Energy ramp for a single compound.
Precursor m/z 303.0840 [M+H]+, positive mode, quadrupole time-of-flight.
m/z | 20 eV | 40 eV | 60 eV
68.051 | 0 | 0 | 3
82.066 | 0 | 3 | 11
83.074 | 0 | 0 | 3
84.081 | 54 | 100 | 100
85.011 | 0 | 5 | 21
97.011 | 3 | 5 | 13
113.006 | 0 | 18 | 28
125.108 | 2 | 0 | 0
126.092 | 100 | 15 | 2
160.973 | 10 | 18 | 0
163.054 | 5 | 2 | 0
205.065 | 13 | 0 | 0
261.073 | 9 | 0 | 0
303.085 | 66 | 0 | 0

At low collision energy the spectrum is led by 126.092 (C7H12NO+); at high energy, 84.081 (C5H10N+) takes over.
- Product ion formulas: 205.065 C7H13N2O3S+; 160.973 C5H5O2S2+; 126.092 C7H12NO+; 97.011 C5H5S+; 85.011 C4H5S+; 84.081 C5H10N+; 82.066 C5H8N+
- Deduce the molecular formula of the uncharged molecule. C12H18N2O3S2
- Please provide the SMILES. CC(=O)N1CCC(NS(=O)(=O)c2ccc(C)s2)CC1
